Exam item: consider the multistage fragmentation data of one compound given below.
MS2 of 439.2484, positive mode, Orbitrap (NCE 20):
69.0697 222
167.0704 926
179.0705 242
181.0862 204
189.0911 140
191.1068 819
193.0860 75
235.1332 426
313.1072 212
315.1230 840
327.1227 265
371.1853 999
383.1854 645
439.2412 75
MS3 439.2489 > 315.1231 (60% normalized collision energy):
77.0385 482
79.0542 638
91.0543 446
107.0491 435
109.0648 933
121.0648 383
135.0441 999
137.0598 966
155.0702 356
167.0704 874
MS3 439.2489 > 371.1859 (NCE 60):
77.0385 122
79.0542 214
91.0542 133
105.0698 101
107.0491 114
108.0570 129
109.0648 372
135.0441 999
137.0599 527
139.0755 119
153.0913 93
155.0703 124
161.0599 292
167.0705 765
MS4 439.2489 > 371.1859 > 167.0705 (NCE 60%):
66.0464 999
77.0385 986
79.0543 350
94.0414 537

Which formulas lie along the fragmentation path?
C27H35O5+ -(C9H16)-> C18H19O5+
C27H35O5+ -(C5H8)-> C22H27O5+ -(C13H16O2)-> C9H11O3+
{"adduct": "[M+H]+", "formula": "C27H34O5", "class": "O-methylated isoflavonoids", "smiles": "COc1cc2c(c(OC)c1CC=C(C)C)CC(c1ccc(O)c(CC=C(C)C)c1O)CO2", "name": "Licorisoflavan A", "reported_from": "Glycyrrhiza uralensis, Glycyrrhiza glabra, Glycyrrhiza aspera"}
